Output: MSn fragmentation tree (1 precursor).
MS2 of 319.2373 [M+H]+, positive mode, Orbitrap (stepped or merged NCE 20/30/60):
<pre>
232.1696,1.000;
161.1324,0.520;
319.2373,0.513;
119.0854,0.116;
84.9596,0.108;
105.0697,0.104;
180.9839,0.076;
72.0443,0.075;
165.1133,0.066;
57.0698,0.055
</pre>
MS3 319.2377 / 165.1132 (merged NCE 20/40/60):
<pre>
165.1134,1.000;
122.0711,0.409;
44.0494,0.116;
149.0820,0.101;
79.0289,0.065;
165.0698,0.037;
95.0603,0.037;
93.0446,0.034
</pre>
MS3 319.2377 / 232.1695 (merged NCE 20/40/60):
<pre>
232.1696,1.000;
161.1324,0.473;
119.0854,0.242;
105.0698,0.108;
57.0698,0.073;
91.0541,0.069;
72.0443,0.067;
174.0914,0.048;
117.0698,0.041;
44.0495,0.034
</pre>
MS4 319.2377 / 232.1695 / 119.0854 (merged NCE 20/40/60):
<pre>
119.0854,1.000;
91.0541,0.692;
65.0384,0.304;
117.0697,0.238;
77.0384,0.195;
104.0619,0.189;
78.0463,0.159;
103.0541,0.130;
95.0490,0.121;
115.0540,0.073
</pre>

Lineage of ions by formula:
C19H31N2O2+, minus C4H9NO gives C15H22NO+, minus C6H11NO gives C9H11+
Give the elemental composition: C19H30N2O2
Candidate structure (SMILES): CC(C)Cc1ccc(C(C)C(=O)NCCN2CCOCC2)cc1
